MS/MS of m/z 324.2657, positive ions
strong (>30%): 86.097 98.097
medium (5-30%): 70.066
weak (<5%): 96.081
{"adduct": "[M+H]+", "candidate_formulas": "C15H34FN3O3 (0.0 ppm), C18H33N3O2 (+3.5 ppm), C11H30FN9O (+8.3 ppm); 7 CHNOPSFCl formulas within 10 ppm", "formula": "C18H33N3O2", "fragments": "98.097 C6H12N+; 86.097 C5H12N+; 70.066 C4H8N+", "groups": "amide; tertiary amine; piperidine", "smiles": "C1CC(CNC(=O)CN(CC)C2CC2)(N2CCCCC2)CCO1", "instrument": "Bruker timsTOF Pro 2", "collision_energy": "60 eV"}
